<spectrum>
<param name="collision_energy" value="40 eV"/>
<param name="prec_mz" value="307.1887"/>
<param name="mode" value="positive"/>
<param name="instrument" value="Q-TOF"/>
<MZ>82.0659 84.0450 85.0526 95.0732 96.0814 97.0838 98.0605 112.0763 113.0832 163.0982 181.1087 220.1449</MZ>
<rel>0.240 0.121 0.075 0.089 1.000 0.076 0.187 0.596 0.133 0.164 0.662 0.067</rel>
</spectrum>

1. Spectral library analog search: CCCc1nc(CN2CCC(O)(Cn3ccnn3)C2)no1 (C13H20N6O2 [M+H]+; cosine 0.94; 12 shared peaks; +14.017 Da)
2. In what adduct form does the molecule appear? [M+H]+
3. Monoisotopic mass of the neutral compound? 306.1804
4. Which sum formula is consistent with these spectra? C14H22N6O2
5. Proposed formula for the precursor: C14H23N6O2+
6. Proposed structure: CC(C)(C)c1nc(CN2CCC(O)(Cn3ccnn3)C2)no1
7. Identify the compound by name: 1-[(5-tert-butyl-1,2,4-oxadiazol-3-yl)methyl]-3-[(1H-1,2,3-triazol-1-yl)methyl]pyrrolidin-3-ol
